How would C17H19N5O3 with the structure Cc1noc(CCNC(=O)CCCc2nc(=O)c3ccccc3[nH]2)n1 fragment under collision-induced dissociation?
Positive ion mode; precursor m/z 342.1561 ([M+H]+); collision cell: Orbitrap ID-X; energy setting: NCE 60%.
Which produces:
m/e: 187.0863,215.0813,55.0176,111.0549,173.0707,161.0706
Relative: 100,9,9,7,5,4
ion: C11H11N2O+,C12H11N2O2+,C3H3O+,C5H7N2O+,C10H9N2O+,C9H9N2O+
